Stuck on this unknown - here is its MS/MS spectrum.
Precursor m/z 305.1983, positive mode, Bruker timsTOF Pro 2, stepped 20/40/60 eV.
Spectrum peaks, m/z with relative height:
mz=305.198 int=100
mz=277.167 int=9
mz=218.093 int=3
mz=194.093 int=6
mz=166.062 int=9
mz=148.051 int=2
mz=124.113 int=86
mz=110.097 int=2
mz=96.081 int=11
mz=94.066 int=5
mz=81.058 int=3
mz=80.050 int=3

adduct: [M+H]+
neutral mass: 304.1899
precursor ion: C16H25N4O2+
fragments: 277.167 C14H21N4O2+; 124.113 C8H14N+; 96.081 C6H10N+
neutral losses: C2H4 (ethylene) to 277.167
formula: C16H24N4O2
smiles: CCOC(=O)c1cnc(N2CCC3(CCCN3C)C2)nc1C
name: ethyl 4-methyl-2-{1-methyl-1,7-diazaspiro[4.4]nonan-7-yl}pyrimidine-5-carboxylate
